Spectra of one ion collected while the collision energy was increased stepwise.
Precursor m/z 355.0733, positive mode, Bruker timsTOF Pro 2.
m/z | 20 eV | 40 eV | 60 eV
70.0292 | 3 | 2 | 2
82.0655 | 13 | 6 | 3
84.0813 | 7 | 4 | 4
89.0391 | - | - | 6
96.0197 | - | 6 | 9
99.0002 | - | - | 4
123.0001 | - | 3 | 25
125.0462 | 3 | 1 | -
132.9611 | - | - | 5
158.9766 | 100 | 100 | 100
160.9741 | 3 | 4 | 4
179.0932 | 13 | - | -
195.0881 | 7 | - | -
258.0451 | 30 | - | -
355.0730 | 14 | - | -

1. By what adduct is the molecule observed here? [M+H]+
2. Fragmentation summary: 258.0451 C12H14Cl2NO+; 179.0932 C8H11N4O+; 158.9766 C7H5Cl2+; 123.0001 C7H4Cl+; 82.0655 C5H8N+
3. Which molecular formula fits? C15H16Cl2N4O2
4. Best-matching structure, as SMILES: O=C(c1c[nH]nn1)N1CCC(OCc2ccc(Cl)c(Cl)c2)CC1
